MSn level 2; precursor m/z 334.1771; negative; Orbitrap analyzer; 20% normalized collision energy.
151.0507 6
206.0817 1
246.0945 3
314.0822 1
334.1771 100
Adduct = [M-H]-
Candidate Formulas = C17H25N3O4 (-0.4 ppm), C17H31ClFNS (-1.8 ppm), C17H28ClF2NO (+4.9 ppm), C8H24F3N9S (+4.9 ppm); 14 CHNOPSFCl formulas within 5 ppm
Formula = C17H25N3O4
Fragments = 151.0507 C7H7N2O2-
Smiles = Cc1c(NC(=O)C(C)N2CCCC(C(C)O)C2)cccc1[N+](=O)[O-]
